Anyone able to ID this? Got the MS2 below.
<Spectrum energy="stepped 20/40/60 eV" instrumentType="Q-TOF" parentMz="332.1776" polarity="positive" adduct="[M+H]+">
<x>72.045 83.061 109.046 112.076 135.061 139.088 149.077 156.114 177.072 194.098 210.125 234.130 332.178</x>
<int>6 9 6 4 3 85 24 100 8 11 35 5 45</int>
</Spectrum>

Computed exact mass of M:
331.1696
Elemental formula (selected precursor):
C18H23FN3O2+
Major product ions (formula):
210.125 C10H16N3O2+; 194.098 C11H13FNO+; 177.072 C11H10FO+; 156.114 C7H14N3O+; 149.077 C10H10F+; 109.046 C7H6F+; 83.061 C4H7N2+; 72.045 C3H6NO+
Identify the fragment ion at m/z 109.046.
C7H6F+
Seeing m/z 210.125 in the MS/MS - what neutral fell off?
C8H7F
Anything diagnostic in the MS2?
109.046 = fluorobenzyl
So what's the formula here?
C18H22FN3O2
Rings/DBs:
9
Detected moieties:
amide, benzene ring, aryl fluoride
Structural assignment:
c1(C2CCC2C(=O)NC(C)(C)c2noc(CC)n2)ccc(F)cc1
